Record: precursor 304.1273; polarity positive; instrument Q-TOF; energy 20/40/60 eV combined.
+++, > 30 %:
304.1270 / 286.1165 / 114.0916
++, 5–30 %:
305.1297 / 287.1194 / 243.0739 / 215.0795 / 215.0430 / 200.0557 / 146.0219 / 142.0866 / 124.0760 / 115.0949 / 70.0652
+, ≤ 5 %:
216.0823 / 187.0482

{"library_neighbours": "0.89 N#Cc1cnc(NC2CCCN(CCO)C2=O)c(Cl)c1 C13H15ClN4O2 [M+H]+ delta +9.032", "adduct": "[M+H]+", "candidate_formulas": "C15H20ClF2NO (-0.4 ppm), C8H22N3O7P (+1.6 ppm), C13H16F3N3O2 (+1.9 ppm), C9H23FN3O3PS (+6.1 ppm), C8H19F2N5O3S (+7.8 ppm); 33 CHNOPSFCl formulas within 10 ppm", "formula": "C13H16F3N3O2", "precursor_ion": "C13H17F3N3O2+", "fragments": "286.1165 C13H15F3N3O+; 215.0795 C10H10F3N2+; 146.0219 C6H3F3N+; 114.0916 C6H12NO+; 70.0652 C4H8N+", "neutral_losses": "H2O (water) to 286.1165", "rdbe": "6", "name": "1-(2-hydroxyethyl)-3-{[5-(trifluoromethyl)pyridin-2-yl]amino}piperidin-2-one", "smiles": "O=C1C(Nc2ccc(C(F)(F)F)cn2)CCCN1CCO"}
